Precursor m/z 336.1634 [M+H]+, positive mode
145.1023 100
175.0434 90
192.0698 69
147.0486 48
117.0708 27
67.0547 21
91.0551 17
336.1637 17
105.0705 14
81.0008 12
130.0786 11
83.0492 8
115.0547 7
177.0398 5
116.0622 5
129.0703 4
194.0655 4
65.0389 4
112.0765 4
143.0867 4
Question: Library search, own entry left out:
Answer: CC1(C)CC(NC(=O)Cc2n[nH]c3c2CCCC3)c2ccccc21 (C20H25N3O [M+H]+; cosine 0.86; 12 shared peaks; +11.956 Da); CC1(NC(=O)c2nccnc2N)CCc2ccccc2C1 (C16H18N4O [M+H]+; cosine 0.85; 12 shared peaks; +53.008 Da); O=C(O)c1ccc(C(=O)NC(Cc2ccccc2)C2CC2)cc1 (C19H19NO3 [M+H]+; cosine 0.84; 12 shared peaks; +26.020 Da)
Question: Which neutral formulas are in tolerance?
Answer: C18H25NO3S (+1.8 ppm), C16H27F2NS2 (+2.5 ppm), C8H20F3N7O4 (+9.7 ppm); 38 CHNOPSFCl formulas within 10 ppm
Question: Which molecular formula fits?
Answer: C18H25NO3S
Question: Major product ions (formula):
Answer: 192.0698 C7H14NO3S+; 175.0434 C7H11O3S+; 145.1023 C11H13+
Question: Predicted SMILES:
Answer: CC1(NC(=O)CC2(CS(C)(=O)=O)CC2)CCc2ccccc2C1
Question: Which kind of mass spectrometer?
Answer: Bruker timsTOF Pro 2
Question: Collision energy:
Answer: 20/40/60 eV combined
Question: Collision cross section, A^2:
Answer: 174.6
